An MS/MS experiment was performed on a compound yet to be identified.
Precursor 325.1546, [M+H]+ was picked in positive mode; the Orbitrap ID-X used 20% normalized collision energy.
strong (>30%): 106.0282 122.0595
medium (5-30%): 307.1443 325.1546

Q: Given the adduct [M+H]+, what is the neutral mass? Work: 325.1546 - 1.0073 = 324.1473 Da.
Got 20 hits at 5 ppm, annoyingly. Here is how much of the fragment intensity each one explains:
C19H20N2O3 -0.2 ppm, 100%
C12H20N8OS -2.3 ppm, 100%
C14H21ClN6O +2.4 ppm, 100%
C13H21N6O2P +3.0 ppm, 100%
C16H21FN2O4 -3.7 ppm, 100%
Candidate C19H20N2O3 preferred (-0.2 ppm, RDBE 11); candidates such as C12H20N8OS achieve the same coverage only with more heteroatom kinds.
Observed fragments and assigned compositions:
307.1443 C19H19N2O2+, loss of water (H2O)
122.0595 C7H8NO+, loss of C12H13NO2
106.0282 C6H4NO+, loss of C13H17NO2
Verdict: CCCCN1C(=O)C(O)(CC(=O)c2cccnc2)c2ccccc21 (formula C19H20N2O3).
